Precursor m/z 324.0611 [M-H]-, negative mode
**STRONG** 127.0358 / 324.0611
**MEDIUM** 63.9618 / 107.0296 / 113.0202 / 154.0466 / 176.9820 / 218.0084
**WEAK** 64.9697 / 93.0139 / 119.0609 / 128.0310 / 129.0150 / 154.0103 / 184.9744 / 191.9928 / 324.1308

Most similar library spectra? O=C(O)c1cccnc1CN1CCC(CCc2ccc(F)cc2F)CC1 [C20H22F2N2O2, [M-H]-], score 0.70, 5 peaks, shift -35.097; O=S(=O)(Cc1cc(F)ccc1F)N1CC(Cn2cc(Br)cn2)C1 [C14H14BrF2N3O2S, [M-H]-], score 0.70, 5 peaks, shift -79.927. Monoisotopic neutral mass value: 325.0697. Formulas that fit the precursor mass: C11H11F4N3O4 (-0.6 ppm), C19H16ClNS (-2.5 ppm), C14H13F2N3O2S (-3.9 ppm), C16H11N3O5 (-4.6 ppm); 37 CHNOPSFCl formulas within 5 ppm. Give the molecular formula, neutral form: C14H13F2N3O2S. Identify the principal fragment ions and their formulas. 113.0202 C6H3F2-; 64.9697 HO2S-; 63.9618 O2S-. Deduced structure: O=S(=O)(NC1CN(c2ccccn2)C1)c1cc(F)cc(F)c1. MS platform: Orbitrap ID-X. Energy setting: stepped or merged NCE 20/45/60.
